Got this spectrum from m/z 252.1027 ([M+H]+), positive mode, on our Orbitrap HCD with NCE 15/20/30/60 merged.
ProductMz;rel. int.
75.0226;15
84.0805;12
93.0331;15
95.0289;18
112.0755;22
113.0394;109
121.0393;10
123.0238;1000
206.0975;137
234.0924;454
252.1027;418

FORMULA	C13H14FNO3
SMILES	O=C(O)C1CCCN(C(=O)c2ccccc2F)C1
